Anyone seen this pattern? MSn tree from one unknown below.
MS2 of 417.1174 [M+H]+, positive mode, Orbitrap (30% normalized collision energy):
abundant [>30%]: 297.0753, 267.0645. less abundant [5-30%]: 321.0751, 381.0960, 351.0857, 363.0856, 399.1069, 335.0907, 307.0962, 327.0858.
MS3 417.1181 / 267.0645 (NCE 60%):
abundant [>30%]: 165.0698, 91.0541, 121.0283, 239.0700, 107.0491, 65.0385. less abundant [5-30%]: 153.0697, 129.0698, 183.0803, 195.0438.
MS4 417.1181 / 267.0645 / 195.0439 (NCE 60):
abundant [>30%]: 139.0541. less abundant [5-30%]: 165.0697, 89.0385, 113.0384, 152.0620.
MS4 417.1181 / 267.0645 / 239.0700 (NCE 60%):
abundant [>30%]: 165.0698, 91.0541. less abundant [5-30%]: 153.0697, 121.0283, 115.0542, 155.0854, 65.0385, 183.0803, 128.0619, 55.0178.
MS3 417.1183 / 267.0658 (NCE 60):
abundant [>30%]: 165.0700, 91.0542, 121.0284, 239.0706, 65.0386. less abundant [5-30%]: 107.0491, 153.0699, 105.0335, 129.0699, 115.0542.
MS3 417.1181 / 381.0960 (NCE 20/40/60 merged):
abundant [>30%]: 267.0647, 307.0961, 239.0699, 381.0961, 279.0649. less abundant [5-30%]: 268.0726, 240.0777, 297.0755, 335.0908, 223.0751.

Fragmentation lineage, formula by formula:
C21H21O9+, minus C5H10O5 gives C16H11O4+, minus CO gives C15H11O3+
C21H21O9+, minus H4O2 gives C21H17O7+
FORMULA: C21H20O9
NP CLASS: Shikimates and Phenylpropanoids > Isoflavonoids
SMILES: O=c1c(-c2ccc(O)cc2)coc2c(C3OC(CO)C(O)C(O)C3O)c(O)ccc12
NAME: Puerarin
